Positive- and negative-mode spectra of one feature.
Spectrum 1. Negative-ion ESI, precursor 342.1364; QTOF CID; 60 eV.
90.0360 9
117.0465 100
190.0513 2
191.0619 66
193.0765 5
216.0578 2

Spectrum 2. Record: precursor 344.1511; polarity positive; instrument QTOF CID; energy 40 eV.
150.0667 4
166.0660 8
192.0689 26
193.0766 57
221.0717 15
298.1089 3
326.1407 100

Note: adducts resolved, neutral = 343.1437 from 342.1364 as [M-H]-; 343.1438 from 344.1511 as [M+H]+.
{"formula": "C20H17N5O", "fragments": "from the [M+H]+ precursor, 326.1407 C20H16N5+; 221.0717 C14H9N2O+; 193.0766 C13H9N2+; 192.0689 C13H8N2+; 166.0660 C12H8N+", "smiles": "C(=O)(Nc1cc2n(n1)CCC2)c1cccc(Nc2ccc(C#N)cc2)c1"}
